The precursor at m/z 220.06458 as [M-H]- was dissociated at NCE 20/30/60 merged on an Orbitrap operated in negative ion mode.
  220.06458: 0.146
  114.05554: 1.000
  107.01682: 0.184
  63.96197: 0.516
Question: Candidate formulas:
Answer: C11H12ClN3 (-0.5 ppm), C8H15NO4S (-1.5 ppm), C9H8FN5O (+2.6 ppm), C6H9F2N5O2 (-2.6 ppm), C9H16FNS2 (+4.7 ppm); 6 CHNOPSFCl formulas within 5 ppm
Question: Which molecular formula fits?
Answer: C8H15NO4S
Question: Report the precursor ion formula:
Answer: C8H14NO4S-
Question: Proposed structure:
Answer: CCCS(=O)(=O)N1CCCC1C(=O)O
